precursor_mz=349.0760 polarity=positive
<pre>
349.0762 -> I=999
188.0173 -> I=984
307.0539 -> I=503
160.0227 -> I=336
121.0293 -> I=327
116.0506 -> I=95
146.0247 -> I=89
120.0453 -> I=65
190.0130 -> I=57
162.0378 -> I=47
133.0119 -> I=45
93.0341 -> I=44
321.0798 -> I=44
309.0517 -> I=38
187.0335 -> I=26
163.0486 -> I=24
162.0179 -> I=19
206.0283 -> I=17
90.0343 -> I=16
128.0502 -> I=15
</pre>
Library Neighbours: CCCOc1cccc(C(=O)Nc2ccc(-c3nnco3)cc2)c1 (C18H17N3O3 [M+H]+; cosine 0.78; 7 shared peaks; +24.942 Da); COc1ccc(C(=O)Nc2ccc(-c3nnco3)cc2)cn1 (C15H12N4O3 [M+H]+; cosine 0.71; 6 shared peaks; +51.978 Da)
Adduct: [M+H]+
Formula: C18H12N4O2S
Smiles: O=C(Nc1ccc(-c2nnco2)cc1)c1csc(-c2ccccc2)n1
Name: N-[4-(1,3,4-oxadiazol-2-yl)phenyl]-2-phenyl-1,3-thiazole-4-carboxamide
Instrument: Bruker timsTOF Pro 2
Collision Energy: stepped 20/40/60 eV
Ccs: 189.2
